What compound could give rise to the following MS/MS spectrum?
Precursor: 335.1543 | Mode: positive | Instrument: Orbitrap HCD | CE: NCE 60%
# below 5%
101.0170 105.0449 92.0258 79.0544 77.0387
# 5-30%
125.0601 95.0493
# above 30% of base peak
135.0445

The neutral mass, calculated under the [M+H]+ assumption, is 335.1543 - 1.0073 = 334.1470 Da.
Within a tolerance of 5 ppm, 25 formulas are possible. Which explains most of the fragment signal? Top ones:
C8H24ClFN8OS +1.2 ppm, 81%
C13H23FN4O3S -1.4 ppm, 100%
C16H22N4O2S +2.0 ppm, 100%
C14H27N2O3PS -2.9 ppm, 100%
C14H24FN2O4P +3.7 ppm, 97%
Rather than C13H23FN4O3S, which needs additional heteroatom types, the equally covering C16H22N4O2S is selected (+2.0 ppm, RDBE 8).
With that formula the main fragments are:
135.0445 C8H7O2+, loss of C8H16N4S; methylenedioxybenzyl or methoxybenzoyl
105.0449 C6H5N2+, loss of C10H18N2O2S
95.0493 C6H7O+, loss of C10H16N4OS
Annotation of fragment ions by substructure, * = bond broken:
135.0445 *C(=O)c1ccc(OC)cc1
95.0493 *Oc1ccc(*)cc1
Match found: C16H22N4O2S / CCCCn1c(CNC(=O)c2ccc(OC)cc2)nnc1SC
